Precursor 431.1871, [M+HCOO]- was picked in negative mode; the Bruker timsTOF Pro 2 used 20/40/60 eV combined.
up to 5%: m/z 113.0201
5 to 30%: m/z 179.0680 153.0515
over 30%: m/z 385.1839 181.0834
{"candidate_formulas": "C19H23FN6O2 (+5.8 ppm), C23H30O3S (-6.9 ppm), C21H24F2N4O (-7.6 ppm); 85 CHNOPSFCl formulas within 10 ppm", "formula": "C21H24F2N4O", "precursor_ion": "C22H25F2N4O3-", "fragments": "385.1839 C21H23F2N4O-, 181.0834 C11H11F2-, 179.0680 C11H9F2-, 153.0515 C9H7F2-", "name": "1-(3,5-difluorophenyl)-N-{[1-(pyridazin-3-yl)pyrrolidin-2-yl]methyl}cyclopentane-1-carboxamide", "smiles": "O=C(NCC1CCCN1c1cccnn1)C1(c2cc(F)cc(F)c2)CCCC1"}
